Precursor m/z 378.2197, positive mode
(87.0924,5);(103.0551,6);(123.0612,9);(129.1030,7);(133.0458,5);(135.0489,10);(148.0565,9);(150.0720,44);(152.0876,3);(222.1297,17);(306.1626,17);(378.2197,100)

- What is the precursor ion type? [M+H]+
- Computed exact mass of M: 377.2115
- Formula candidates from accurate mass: C21H32NO3P (+1.2 ppm), C20H28FN3O3 (+2.5 ppm), C14H30F3N3O5 (-3.5 ppm); 42 CHNOPSFCl formulas within 10 ppm
- Which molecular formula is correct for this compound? C20H28FN3O3
- What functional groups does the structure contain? amide; tertiary amine; benzene ring; piperazine; morpholine; aryl fluoride
- In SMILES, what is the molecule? CC(=O)N1CCN(C(=O)CN2CC(c3cccc(F)c3)OCC2(C)C)CC1
- Name: 1-(4-acetylpiperazin-1-yl)-2-[2-(3-fluorophenyl)-5,5-dimethylmorpholin-4-yl]ethan-1-one
- Instrument: Bruker timsTOF Pro 2
- Collision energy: stepped 20/40/60 eV
- Collision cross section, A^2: 189.2
